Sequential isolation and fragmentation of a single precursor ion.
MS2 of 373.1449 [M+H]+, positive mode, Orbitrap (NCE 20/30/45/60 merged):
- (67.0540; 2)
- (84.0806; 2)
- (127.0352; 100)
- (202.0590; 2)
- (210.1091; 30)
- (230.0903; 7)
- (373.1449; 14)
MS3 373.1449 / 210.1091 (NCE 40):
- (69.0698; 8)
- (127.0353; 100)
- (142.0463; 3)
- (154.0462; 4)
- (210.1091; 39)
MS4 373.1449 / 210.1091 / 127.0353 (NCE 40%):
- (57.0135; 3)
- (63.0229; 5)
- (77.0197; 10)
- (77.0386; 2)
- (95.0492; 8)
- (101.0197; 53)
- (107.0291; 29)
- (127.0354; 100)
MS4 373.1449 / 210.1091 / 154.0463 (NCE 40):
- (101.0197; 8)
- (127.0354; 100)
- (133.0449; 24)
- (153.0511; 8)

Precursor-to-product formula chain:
C17H18F5N4+, minus C5H4F3N3 gives C12H14F2N+, minus C5H9N gives C7H5F2+
C17H18F5N4+, minus C5H4F3N3 gives C12H14F2N+, minus C4H8 gives C8H6F2N+
formula: C17H17F5N4
smiles: Fc1ccc(CN2CCC(Nc3ccc(C(F)(F)F)nn3)CC2)cc1F
